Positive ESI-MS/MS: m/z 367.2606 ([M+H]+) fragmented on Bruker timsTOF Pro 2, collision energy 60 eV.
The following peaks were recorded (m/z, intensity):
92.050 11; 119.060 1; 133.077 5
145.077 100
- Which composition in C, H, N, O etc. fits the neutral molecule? C21H30N6
- Does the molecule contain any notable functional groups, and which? tertiary amine, pyridine, piperidine, imidazole, pyrazole
- Molecular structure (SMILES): Cc1ccc2ncc(CN(C)CC3CCCN(C)C3c3cnn(C)c3)n2c1
